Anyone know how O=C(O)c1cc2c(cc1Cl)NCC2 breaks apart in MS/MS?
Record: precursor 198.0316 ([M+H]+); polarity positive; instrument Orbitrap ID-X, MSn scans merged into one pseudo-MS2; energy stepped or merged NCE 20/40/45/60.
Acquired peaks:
63.023 23
65.038 144
89.038 142 C7H5+
90.046 89 C7H6+
91.054 358 C7H7+
93.057 22 C6H7N+
104.049 26 C7H6N+
116.049 27 C8H6N+
117.057 284 C8H7N+
118.065 603 C8H8N+
119.073 621 C8H9N+
125.015 26 C7H6Cl+
151.018 42 C8H6ClN+
152.026 385 C8H7ClN+
153.034 33 C8H8ClN+
170.037 52 C8H9ClNO+
180.021 585 C9H7ClNO+
198.031 999 C9H9ClNO2+
